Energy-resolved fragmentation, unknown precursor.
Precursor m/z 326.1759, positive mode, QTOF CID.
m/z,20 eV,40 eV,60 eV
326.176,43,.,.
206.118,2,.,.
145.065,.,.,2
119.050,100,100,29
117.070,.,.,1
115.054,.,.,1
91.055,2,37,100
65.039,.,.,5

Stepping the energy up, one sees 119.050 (C8H7O+) lose its lead to 91.055 (C7H7+).
Q: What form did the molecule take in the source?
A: [M+H]+
Q: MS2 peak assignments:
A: 119.050 C8H7O+, 91.055 C7H7+
Q: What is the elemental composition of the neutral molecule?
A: C20H23NO3
Q: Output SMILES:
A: c12cc(OC)c(OC)cc1CCN(C(=O)c1ccc(C)cc1)CC2
